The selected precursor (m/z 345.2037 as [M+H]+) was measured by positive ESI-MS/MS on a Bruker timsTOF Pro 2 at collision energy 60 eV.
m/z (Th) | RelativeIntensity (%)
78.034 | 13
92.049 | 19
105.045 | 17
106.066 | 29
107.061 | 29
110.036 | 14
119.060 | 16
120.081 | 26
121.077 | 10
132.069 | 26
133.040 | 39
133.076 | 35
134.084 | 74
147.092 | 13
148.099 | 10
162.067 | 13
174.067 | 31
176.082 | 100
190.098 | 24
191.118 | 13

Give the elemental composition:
C17H24N6O2
Putative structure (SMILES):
CCn1cc(NC(=O)NCc2ccc(N3CCOC(C)C3)nc2)cn1
Title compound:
3-(1-ethyl-1H-pyrazol-4-yl)-1-{[6-(2-methylmorpholin-4-yl)pyridin-3-yl]methyl}urea
